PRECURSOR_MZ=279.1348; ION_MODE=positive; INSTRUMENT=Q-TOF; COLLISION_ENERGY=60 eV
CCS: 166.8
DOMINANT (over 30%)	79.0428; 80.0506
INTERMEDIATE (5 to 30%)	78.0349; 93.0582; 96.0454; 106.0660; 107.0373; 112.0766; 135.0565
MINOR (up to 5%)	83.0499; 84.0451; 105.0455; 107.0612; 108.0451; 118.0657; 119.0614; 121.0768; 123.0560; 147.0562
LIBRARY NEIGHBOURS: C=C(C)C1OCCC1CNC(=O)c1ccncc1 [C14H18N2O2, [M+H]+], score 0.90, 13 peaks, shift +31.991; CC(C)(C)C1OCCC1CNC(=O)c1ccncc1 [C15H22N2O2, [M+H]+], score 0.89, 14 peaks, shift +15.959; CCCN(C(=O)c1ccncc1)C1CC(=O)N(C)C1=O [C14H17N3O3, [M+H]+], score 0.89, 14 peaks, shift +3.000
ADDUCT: [M+H]+
NEUTRAL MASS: 278.1267
CANDIDATE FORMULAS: C7H15F5N6 (-1.1 ppm), C14H18N2O4 (+3.1 ppm), C9H19ClN6O2 (+6.2 ppm), C14H18F4O (-6.7 ppm); 20 CHNOPSFCl formulas within 10 ppm
FORMULA: C14H18N2O4
FRAGMENTS: 135.0565 C7H7N2O+; 80.0506 C5H6N+; 79.0428 C5H5N+
RDBE: 7
SMILES: O=C(O)CCN(CC1CCCO1)C(=O)c1ccncc1
